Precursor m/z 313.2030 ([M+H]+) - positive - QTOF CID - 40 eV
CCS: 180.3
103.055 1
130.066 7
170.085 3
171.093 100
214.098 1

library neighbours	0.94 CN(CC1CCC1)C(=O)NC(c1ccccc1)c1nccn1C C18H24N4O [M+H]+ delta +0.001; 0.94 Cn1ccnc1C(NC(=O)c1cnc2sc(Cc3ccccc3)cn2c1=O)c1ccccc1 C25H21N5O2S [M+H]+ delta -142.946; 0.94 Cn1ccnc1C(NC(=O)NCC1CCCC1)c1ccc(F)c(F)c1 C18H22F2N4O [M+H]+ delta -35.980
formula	C18H24N4O
fragments	171.093 C11H11N2+, 170.085 C11H10N2+
groups	urea, benzene ring, imidazole
smiles	Cn1ccnc1C(NC(=O)NC1CCCCC1)c1ccccc1
